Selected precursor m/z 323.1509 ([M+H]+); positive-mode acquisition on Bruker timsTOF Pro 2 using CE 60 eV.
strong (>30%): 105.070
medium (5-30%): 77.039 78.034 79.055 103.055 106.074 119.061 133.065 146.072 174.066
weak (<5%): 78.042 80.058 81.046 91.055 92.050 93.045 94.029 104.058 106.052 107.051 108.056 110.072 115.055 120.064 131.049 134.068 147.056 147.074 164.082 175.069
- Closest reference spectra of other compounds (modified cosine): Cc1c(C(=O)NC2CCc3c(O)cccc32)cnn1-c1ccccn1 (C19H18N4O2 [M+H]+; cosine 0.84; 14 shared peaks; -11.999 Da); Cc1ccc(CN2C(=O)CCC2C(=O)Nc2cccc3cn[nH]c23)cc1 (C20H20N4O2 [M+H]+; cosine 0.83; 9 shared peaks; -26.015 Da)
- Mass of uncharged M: 322.1430
- Formula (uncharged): C18H18N4O2
- Identify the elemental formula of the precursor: C18H19N4O2+
- What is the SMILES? Cc1cc2ncc(C(=O)NC3CCOc4ccccc43)c(C)n2n1
- Name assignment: N-(3,4-dihydro-2H-1-benzopyran-4-yl)-2,7-dimethylpyrazolo[1,5-a]pyrimidine-6-carboxamide
